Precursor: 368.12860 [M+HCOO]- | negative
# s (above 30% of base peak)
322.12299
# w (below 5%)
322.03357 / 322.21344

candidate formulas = C15H21N3O3S (+0.1 ppm), C14H23ClFNO4 (+1.3 ppm), C15H19ClFN5 (-2.8 ppm), C12H22FN3O4S (-3.4 ppm); 19 CHNOPSFCl formulas within 5 ppm
formula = C15H21N3O3S
precursor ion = C16H22N3O5S-
neutral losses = CH2O2 (formic acid from the adduct) to 322.12299
groups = amide; tertiary amine; sulfonamide; benzene ring; pyrrolidine
smiles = CC(=O)Nc1ccc(S(=O)(=O)N2CC(N3CCCC3)C2)cc1
instrument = Orbitrap ID-X
collision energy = NCE 15
